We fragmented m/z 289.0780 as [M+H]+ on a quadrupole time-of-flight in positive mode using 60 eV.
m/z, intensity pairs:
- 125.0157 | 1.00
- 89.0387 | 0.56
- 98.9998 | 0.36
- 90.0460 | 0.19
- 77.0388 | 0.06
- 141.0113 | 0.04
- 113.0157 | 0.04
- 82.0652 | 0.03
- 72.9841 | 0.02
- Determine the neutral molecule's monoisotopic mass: 288.0699
- State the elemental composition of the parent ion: C12H18ClN2O2S+
- Main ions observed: 125.0157 C7H6Cl+, 113.0157 C6H6Cl+, 90.0460 C7H6+, 89.0387 C7H5+, 77.0388 C6H5+
- Composition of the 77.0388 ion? C6H5+
- The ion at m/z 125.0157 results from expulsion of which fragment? C5H12N2O2S
- Hallmark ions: 125.0157 = chlorobenzyl; 77.0388 = phenyl
- Formula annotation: C12H17ClN2O2S
- Total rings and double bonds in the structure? 5
- Which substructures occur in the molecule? primary amine, sulfonamide, benzene ring, piperidine, aryl chloride
- Proposed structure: C1CN(S(=O)(=O)c2ccc(C)cc2Cl)CCC1N
